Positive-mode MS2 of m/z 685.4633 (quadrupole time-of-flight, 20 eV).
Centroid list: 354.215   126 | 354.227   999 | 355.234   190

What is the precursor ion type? [2M+Na]+
Determine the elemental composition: C18H29N5O
What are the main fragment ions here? 354.227 C18H29N5NaO+
